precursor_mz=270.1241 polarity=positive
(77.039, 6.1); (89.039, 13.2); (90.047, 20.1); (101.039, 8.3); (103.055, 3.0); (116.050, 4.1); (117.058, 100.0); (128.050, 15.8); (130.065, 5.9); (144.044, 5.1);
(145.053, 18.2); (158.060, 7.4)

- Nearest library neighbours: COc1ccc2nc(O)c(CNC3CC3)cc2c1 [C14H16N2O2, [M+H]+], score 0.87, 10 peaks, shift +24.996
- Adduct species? [M+H]+
- Mass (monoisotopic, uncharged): 269.1164
- Possible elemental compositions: C15H15N3O2 (+1.5 ppm), C12H19ClF3N (+3.8 ppm), C8H20FN5S2 (+8.9 ppm); 19 CHNOPSFCl formulas within 10 ppm
- MolecularFormula: C15H15N3O2
- Can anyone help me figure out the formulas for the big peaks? 145.053 C9H7NO+, 128.050 C9H6N+, 117.058 C8H7N+
- What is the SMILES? CC(C)c1nnc(COc2cccc3cccnc23)o1
- MS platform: Bruker timsTOF Pro 2
- Energy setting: 60 eV
- Collision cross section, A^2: 161.6
